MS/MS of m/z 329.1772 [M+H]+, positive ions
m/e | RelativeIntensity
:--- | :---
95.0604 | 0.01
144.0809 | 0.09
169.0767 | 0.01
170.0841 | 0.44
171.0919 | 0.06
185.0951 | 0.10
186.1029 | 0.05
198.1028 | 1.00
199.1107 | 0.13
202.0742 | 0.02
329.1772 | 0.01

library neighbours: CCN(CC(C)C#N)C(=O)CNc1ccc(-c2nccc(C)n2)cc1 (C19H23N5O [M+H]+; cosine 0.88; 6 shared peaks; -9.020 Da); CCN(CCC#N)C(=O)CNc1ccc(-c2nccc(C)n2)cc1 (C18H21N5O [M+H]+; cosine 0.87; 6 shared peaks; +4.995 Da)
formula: C21H20N4
fragments: 199.1107 C12H13N3+, 198.1028 C12H12N3+, 186.1029 C11H12N3+, 185.0951 C11H11N3+, 171.0919 C11H11N2+, 170.0841 C11H10N2+, 144.0809 C10H10N+
smiles: c1ccc2c(CCNc3ccc(Nc4ccncc4)cc3)c[nH]c2c1
name: Serdemetan
instrument: Orbitrap ID-X
collision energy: 60% (normalized)
